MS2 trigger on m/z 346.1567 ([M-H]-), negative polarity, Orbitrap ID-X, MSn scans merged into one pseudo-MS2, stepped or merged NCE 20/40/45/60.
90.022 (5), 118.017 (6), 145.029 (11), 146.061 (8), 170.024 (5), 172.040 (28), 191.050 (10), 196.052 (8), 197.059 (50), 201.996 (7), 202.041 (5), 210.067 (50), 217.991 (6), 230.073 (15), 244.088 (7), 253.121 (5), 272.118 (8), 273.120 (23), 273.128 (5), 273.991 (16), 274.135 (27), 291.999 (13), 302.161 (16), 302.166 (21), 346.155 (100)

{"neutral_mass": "347.1645", "candidate_formulas": "C16H24F3N3S (-0.9 ppm), C18H22FN3O3 (-1.6 ppm), C11H22FN9OS (-3.5 ppm), C12H27ClFN3O5 (+4.8 ppm); 26 CHNOPSFCl formulas within 5 ppm", "formula": "C18H22FN3O3", "neutral_losses": "CO2 (carbon dioxide) to 302.166", "class": "Quinolines and derivatives / Quinoline carboxylic acids", "smiles": "CCn1cc(C(=O)O)c(=O)c2c(N)c(F)c(NC3CCCCC3)cc21"}
